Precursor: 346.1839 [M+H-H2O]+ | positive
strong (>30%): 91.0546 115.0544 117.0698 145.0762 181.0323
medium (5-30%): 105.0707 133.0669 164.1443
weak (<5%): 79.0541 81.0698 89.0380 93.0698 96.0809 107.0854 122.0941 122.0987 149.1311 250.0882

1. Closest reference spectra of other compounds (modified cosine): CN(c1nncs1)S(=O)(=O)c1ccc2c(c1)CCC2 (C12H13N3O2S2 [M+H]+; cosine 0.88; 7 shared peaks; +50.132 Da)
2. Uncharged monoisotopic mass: 363.1868
3. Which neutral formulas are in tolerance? C18H23F2N5O (+0.3 ppm), C20H29NO3S (+1.0 ppm), C15H29F4NO2S (+4.6 ppm), C11H26N9O3P (-6.7 ppm); 40 CHNOPSFCl formulas within 10 ppm
4. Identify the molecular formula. C20H29NO3S
5. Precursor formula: C20H28NO2S+
6. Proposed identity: 2-[1-(4-cyclopropylbenzenesulfonyl)pyrrolidin-2-yl]-4-methylcyclohexan-1-ol
7. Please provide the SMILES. CC1CCC(O)C(C2CCCN2S(=O)(=O)c2ccc(C3CC3)cc2)C1
8. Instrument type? Bruker timsTOF Pro 2
9. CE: 40 eV
10. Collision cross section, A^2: 181.8
